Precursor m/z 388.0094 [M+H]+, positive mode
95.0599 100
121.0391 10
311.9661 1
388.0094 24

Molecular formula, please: C17H11BrFN3O2. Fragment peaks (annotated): 121.0391 C6H5N2O+; 95.0599 C5H7N2+. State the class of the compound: Organooxygen compounds / Carbonyl compounds. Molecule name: ERK5-IN-2. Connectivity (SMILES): O=C(Nc1cccnc1)c1cc(C(=O)c2c(F)cccc2Br)c[nH]1. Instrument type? Orbitrap ID-X. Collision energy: NCE 20.
